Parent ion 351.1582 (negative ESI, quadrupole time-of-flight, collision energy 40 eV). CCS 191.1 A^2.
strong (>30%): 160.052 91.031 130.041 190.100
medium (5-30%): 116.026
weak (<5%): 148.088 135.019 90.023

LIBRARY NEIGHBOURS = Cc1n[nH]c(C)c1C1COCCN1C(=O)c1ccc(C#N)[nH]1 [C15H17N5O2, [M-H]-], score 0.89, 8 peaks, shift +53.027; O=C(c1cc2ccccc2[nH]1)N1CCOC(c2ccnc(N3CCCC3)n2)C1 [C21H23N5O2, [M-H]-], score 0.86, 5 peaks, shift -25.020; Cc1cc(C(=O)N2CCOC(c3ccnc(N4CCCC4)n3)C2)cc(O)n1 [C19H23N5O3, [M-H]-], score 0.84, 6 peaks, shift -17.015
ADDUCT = [M-H]-
FORMULA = C18H20N6O2
PRECURSOR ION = C18H19N6O2-
FRAGMENTS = 190.100 C10H12N3O-; 160.052 C8H6N3O-; 130.041 C7H4N3-; 116.026 C6H2N3-; 91.031 C5H3N2-
GROUPS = amide; nitrile; morpholine; pyrrolidine; pyrimidine
SMILES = N#Cc1c[nH]c(C(=O)N2CCOC(c3ccnc(N4CCCC4)n3)C2)c1
